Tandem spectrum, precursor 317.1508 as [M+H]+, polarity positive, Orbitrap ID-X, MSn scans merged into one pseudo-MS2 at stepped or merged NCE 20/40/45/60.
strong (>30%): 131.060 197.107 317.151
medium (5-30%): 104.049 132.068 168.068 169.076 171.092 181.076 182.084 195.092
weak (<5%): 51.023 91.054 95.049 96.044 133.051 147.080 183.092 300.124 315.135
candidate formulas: C18H16N6 (-0.4 ppm), C12H23F3N2O2S (+0.9 ppm), C16H25ClO4 (-1.9 ppm), C15H25FN2S2 (-2.5 ppm), C8H25N6O3PS (-3.6 ppm); 25 CHNOPSFCl formulas within 5 ppm
formula: C18H16N6
smiles: N#Cc1ccnc(N2CCC(c3ccc4cccnc4n3)CC2)n1
